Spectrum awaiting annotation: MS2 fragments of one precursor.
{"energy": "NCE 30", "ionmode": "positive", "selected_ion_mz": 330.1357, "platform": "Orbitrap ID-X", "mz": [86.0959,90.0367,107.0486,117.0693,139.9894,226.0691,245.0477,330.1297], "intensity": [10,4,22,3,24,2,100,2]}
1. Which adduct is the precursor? [M+H]+
2. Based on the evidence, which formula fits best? C18H20ClN3O
3. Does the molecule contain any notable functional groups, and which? amide, tertiary amine, benzene ring, pyridine, piperidine, aryl chloride
4. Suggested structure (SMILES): O=C(Nc1ccc(CN2CCCCC2)cc1)c1cccnc1Cl
